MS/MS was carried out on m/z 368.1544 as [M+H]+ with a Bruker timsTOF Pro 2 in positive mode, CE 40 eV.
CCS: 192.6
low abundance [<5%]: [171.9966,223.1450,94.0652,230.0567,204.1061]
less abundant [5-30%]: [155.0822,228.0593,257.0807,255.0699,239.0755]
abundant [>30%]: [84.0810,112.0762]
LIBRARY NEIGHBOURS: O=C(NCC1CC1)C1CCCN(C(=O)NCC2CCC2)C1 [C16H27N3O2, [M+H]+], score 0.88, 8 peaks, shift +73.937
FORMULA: C18H23ClFN3O2
FRAGMENTS: 155.0822 C7H11N2O2+, 112.0762 C6H10NO+, 84.0810 C5H10N+
SMILES: O=C(Nc1ccc(F)c(Cl)c1)C1CCCN(C(=O)NC2CCCC2)C1
